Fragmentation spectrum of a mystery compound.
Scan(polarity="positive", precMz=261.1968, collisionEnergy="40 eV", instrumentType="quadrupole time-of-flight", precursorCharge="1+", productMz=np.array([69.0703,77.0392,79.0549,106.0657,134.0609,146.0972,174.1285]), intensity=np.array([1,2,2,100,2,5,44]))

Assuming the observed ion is [M+H]+, M is 261.1968 - 1.0073 = 260.1895 Da.
Within 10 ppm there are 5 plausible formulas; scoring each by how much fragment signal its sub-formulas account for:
C16H24N2O +2.5 ppm, 100%
C14H29O2P -3.8 ppm, 1%
C15H29ClO -4.5 ppm, 1%
C9H21FN8 +8.5 ppm, 33%
C16H24N2O accounts for m/z 134.0609 as C8H8NO+, something the runner-up C9H21FN8 cannot do.
We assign C16H24N2O, which fits the MS/MS peaks best (+2.5 ppm; RDBE = 6).
Observed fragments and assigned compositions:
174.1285 C12H16N+, loss of C4H9NO
146.0972 C10H12N+, loss of C6H13NO
106.0657 C7H8N+, loss of C9H17NO
Rough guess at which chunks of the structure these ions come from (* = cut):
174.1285 *Cc1ccc(NCC2CCC2)cc1
Top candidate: 2-{4-[(cyclobutylmethyl)amino]phenyl}-N-(propan-2-yl)acetamide, C16H24N2O, SMILES CC(C)NC(=O)Cc1ccc(NCC2CCC2)cc1
